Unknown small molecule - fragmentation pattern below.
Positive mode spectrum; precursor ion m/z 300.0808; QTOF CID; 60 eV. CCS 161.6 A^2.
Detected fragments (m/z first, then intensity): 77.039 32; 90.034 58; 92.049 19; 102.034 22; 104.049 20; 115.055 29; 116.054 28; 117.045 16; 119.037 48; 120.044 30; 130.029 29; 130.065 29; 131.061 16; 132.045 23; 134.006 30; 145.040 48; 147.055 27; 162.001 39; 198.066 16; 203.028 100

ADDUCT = [M+H]+
FORMULA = C15H13N3O2S
SMILES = S(Cc1ccon1)c1nc2ccccc2c(=O)n1CC=C
NAME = 2-{[(1,2-oxazol-3-yl)methyl]sulfanyl}-3-(prop-2-en-1-yl)-3,4-dihydroquinazolin-4-one
